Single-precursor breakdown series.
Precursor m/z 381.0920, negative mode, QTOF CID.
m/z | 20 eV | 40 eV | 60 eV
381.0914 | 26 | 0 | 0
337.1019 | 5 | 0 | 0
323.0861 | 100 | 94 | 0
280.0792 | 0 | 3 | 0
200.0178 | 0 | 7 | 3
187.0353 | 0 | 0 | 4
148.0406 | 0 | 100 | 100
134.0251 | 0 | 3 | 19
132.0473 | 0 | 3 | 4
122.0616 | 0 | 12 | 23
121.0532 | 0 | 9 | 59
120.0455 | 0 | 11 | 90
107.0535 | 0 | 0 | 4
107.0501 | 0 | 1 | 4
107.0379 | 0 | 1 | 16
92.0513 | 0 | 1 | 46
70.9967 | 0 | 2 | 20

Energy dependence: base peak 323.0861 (C18H15N2O2S-) at low CE -> 148.0406 (C8H6NO2-) at high CE.
Adduct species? [M-H]-
What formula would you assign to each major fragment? 323.0861 C18H15N2O2S-; 148.0406 C8H6NO2-; 134.0251 C7H4NO2-; 122.0616 C7H8NO-; 121.0532 C7H7NO-; 120.0455 C7H6NO-; 92.0513 C6H6N-
From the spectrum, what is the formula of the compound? C20H18N2O4S
Structure, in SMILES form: Cc1cc(OCC(=O)O)ccc1NC(=O)Cc1csc(-c2ccccc2)n1
